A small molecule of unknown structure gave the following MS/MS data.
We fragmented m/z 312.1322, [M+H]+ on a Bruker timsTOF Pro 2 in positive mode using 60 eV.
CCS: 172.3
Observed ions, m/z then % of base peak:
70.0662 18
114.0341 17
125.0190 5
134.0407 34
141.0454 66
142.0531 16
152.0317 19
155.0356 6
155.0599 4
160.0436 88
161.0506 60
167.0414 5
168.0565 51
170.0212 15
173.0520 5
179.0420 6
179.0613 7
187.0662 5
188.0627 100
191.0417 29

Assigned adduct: [M+H]+. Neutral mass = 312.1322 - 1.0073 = 311.1249 Da.
36 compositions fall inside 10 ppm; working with C15H16F3N3O (+1.2 ppm; RDBE 8).
My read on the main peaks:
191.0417 C10H5F2N2+, loss of C5H12FNO
170.0212 C8H3F3N+, loss of C7H14N2O
161.0506 C9H6FN2+, loss of C6H11F2NO
160.0436 C9H5FN2+, loss of C6H12F2NO
142.0531 C9H6N2+, loss of C6H11F3NO
114.0341 C8H4N+, loss of C7H13F3N2O
70.0662 C4H8N+, loss of C11H9F3N2O; pyrrolinium (proline/pyrrolidine immonium)
Which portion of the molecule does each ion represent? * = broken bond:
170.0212 *c1ccc(C(F)(F)F)c(C#N)c1
70.0662 *C1CCN(*)C1
Output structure CCC(=O)N1CCC(Nc2ccc(C(F)(F)F)c(C#N)c2)C1, formula C15H16F3N3O.
